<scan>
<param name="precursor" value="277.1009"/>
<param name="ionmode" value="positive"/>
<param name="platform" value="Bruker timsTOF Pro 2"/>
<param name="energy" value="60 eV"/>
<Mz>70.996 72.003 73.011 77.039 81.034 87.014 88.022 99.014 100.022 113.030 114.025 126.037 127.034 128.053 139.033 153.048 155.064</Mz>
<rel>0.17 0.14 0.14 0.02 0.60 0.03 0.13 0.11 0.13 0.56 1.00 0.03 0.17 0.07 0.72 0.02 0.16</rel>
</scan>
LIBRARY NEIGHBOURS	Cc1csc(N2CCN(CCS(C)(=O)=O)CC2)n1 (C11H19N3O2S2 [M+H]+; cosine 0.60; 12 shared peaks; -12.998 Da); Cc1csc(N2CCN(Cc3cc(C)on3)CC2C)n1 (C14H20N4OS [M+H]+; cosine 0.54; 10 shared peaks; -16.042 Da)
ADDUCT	[M+H]+
CANDIDATE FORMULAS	C14H16N2O2S (+1.4 ppm), C7H19ClFN4O2P (+6.5 ppm), C8H18F2N2O4S (-6.9 ppm), C6H12F4N6O2 (-7.8 ppm); 35 CHNOPSFCl formulas within 10 ppm
FORMULA	C14H16N2O2S
SMILES	Cc1csc(N(C(=O)CCc2ccco2)C2CC2)n1
